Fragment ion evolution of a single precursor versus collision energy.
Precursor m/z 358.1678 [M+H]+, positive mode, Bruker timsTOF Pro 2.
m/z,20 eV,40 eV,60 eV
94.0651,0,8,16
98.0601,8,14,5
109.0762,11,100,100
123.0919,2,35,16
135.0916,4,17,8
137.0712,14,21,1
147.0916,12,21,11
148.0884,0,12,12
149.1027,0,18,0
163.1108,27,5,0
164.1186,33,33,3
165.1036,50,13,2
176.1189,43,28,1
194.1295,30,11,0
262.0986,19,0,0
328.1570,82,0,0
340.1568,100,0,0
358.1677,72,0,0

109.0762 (C6H9N2+) becomes the base peak at high energy, while 340.1568 (C18H19FN5O+) holds that role at low energy.
FRAGMENTS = 340.1568 C18H19FN5O+; 328.1570 C17H19FN5O+; 262.0986 C13H13FN3O2+; 164.1186 C9H14N3+; 147.0916 C9H11N2+; 137.0712 C7H9N2O+; 135.0916 C8H11N2+; 123.0919 C7H11N2+
FORMULA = C18H20FN5O2
SMILES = Cc1nn(C)cc1C1OCCC1NCc1nc(-c2ccc(F)cc2)no1
